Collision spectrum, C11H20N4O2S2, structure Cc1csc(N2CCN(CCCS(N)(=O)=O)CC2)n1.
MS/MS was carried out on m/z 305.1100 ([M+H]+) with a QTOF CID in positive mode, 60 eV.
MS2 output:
73.0110(17) 73.0127(8) 82.0660(29)[C5H8N+] 84.0810(18)[C5H10N+] 99.0143(15)[C4H5NS+]
100.0211(41)[C4H6NS+] 114.0264(10)[C4H6N2S+] 114.0316(9) 114.0365(30)[C5H8NS+] 115.0352(11)
122.0258(18)[C3H8NO2S+] 125.0194(16) 126.0372(10)[C6H8NS+] 127.0334(92)[C5H7N2S+] 133.0763(11)
139.0322(54)[C6H7N2S+] 141.0478(100)[C6H9N2S+] 143.0441(13) 167.0663(29) 169.0621(10)
Ion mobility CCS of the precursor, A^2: 166.4
